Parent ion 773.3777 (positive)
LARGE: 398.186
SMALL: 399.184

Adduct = [2M+Na]+
Formula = C23H25N3O2
Instrument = Bruker timsTOF Pro 2
Collision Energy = 20 eV
Ccs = 281.1
